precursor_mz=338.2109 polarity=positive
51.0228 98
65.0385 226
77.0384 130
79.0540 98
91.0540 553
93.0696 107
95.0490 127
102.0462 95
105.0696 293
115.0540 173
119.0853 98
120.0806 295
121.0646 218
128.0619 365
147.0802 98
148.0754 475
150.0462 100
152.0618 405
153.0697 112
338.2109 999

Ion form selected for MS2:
[M+H]+
Possible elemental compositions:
C12H25F2N7O2 (-0.5 ppm), C17H28ClN5 (+0.9 ppm), C22H27NO2 (-1.6 ppm), C17H30F3NS (-4.4 ppm), C16H33Cl2N3 (-4.5 ppm); 13 CHNOPSFCl formulas within 5 ppm
What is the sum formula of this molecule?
C22H27NO2
Exercise: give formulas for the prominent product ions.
148.0754 C9H10NO+; 128.0619 C10H8+; 120.0806 C8H10N+; 105.0696 C8H9+; 91.0540 C7H7+
What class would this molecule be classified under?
Estrane steroids
Tentative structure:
C#CC1(O)CCC2C3CCC4=Cc5oncc5CC4(C)C3CCC21C
Can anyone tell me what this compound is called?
Danatrol
Instrument:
Orbitrap ID-X, MSn scans merged into one pseudo-MS2
Energy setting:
merged NCE 20/40/45/60
